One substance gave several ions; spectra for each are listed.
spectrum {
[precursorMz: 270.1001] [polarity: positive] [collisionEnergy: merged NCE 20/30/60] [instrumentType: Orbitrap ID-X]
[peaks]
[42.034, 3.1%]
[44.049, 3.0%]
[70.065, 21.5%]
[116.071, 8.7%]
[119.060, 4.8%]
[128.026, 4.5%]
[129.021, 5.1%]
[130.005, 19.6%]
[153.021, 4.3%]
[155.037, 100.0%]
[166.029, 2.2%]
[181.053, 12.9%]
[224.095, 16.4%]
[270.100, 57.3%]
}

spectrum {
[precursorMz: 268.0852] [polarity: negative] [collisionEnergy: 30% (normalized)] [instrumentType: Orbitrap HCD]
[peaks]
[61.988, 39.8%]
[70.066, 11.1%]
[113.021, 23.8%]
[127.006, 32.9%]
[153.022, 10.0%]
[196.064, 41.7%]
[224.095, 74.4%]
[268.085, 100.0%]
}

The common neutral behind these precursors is 269.0928 from 270.1001 as [M+H]+, 269.0925 from 268.0852 as [M-H]-.
formula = C12H16ClN3O2
fragments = from the [M-H]- precursor, 224.095 C11H15ClN3-; 196.064 C9H11ClN3-; 153.022 C7H6ClN2-; 127.006 C5H4ClN2-; 70.066 C4H8N-
smiles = CC(C(=O)O)N1CCN(c2ccc(Cl)cn2)CC1
name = 2-[4-(5-chloropyridin-2-yl)piperazin-1-yl]propanoic acid
